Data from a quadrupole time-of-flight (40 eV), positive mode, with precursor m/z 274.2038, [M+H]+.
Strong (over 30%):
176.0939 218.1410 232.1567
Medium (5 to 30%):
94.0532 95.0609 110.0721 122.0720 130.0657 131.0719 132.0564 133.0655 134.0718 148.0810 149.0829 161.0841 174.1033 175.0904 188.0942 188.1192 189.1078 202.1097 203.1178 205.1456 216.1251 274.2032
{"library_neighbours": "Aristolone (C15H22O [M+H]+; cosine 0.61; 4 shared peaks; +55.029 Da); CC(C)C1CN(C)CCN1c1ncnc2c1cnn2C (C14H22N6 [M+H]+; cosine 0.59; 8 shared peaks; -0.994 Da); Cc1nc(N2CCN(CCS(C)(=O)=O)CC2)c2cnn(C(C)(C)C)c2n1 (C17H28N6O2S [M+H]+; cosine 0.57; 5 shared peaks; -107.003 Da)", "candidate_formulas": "C12H24FN5O (+0.1 ppm), C14H28ClN3 (-2.4 ppm), C15H23N5 (+4.3 ppm), C12H27N5S (-8.0 ppm), C14H27NO4 (+9.2 ppm)", "formula": "C15H23N5", "smiles": "Cc1cc(Nc2cnn(CC(C)C)c2C(C)C)ncn1", "name": "6-methyl-N-[1-(2-methylpropyl)-5-(propan-2-yl)-1H-pyrazol-4-yl]pyrimidin-4-amine"}
